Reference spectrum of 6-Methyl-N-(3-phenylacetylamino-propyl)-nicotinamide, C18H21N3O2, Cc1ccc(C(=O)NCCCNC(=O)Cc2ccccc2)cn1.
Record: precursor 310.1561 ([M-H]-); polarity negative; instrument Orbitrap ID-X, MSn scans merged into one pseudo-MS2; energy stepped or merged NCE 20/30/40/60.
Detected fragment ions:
41.9981 83 CNO-
42.0348 29 C2H4N-
44.0140 35 CH2NO-
91.0547 34 C7H7-
92.0505 999 C6H6N-
99.0564 212 C4H7N2O-
117.0343 23 C8H5O-
192.1139 801 C10H14N3O-
218.0923 34
310.1547 218 C18H20N3O2-
